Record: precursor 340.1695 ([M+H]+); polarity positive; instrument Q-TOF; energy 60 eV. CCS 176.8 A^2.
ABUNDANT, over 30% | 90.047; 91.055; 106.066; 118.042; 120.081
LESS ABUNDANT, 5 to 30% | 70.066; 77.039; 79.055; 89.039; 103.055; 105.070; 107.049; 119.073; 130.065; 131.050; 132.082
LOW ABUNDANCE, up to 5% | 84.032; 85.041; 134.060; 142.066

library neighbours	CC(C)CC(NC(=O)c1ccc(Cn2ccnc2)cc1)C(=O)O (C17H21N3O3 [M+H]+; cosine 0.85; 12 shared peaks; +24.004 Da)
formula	C16H25N3O3S
diagnostic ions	91.055 = benzyl/tropylium; 77.039 = phenyl; 70.066 = pyrrolinium (proline/pyrrolidine immonium)
groups	amide, tertiary amine, sulfonamide, benzene ring, pyrrolidine
smiles	CCS(=O)(=O)NCCNC(=O)c1ccc(CN2CCCC2)cc1
